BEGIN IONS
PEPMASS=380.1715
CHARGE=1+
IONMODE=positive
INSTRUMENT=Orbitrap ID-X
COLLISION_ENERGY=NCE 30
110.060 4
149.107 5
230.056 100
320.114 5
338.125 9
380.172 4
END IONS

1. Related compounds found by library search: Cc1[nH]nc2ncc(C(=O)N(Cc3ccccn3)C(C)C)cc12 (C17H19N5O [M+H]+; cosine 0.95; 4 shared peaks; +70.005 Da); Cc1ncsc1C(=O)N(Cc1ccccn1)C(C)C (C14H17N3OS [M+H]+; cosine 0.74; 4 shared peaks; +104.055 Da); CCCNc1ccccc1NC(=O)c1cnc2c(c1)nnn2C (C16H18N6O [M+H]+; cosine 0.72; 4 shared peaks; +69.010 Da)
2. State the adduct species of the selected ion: [M+H]+
3. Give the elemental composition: C20H21N5O3
4. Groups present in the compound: amide, pyridine, pyrimidine
5. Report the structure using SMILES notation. CC(C)N(Cc1ccccn1)C(=O)c1cnc2c(c1)c(=O)[nH]c(=O)n2C1CC1
